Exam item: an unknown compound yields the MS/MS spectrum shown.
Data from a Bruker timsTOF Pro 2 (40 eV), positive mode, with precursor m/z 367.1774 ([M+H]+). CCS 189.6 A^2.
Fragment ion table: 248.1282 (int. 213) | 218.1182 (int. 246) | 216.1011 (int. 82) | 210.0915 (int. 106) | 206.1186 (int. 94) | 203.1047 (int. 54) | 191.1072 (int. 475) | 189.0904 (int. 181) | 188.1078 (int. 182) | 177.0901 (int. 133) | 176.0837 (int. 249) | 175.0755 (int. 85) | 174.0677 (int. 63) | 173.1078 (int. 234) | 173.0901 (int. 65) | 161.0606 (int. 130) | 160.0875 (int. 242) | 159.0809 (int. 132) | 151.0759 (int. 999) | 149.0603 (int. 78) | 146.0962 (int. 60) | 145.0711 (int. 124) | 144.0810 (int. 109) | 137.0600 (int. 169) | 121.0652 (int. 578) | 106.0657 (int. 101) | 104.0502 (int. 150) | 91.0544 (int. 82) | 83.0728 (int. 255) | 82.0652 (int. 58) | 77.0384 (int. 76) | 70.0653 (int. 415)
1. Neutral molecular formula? C20H22N4O3
2. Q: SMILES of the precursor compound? C1CC(c2ccc(OC)cc2OC)N(C(=O)Cn2nnc3ccccc32)C1
3. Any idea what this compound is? 2-(1H-1,2,3-benzotriazol-1-yl)-1-[2-(2,4-dimethoxyphenyl)pyrrolidin-1-yl]ethan-1-one
